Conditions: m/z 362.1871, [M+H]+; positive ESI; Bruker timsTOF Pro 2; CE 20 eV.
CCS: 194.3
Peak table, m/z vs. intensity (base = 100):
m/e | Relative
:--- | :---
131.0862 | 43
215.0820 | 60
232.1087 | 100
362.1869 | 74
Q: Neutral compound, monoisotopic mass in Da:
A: 361.1790
Q: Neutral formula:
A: C22H23N3O2
Q: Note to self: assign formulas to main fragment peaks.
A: 232.1087 C12H14N3O2+, 215.0820 C12H11N2O2+, 131.0862 C10H11+
Q: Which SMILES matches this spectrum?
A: O=C(CCCc1nc2ccccc2c(=O)[nH]1)NC1CCCc2ccccc21
